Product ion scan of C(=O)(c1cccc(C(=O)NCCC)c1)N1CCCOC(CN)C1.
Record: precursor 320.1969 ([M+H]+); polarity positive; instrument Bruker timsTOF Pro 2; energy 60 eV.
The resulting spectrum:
{92.0502, 100%}[C6H6N+] {120.0448, 88%}[C7H6NO+] {103.0183, 48%}[C7H3O+] {133.0291, 47%}[C8H5O2+] {190.0868, 46%}[C11H12NO2+] {75.0231, 37%}[C6H3+] {162.0921, 29%}[C10H12NO+] {77.0387, 28%}[C6H5+] {105.0336, 18%}[C7H5O+] {91.0547, 9%}[C7H7+] {133.0530, 8%}[C8H7NO+] {106.0656, 7%}[C7H8N+] {117.0702, 6%} {144.0811, 5%}[C10H10N+] {74.0154, 5%}[C6H2+] {93.0342, 4%}[C6H5O+]
CCS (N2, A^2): 187.0
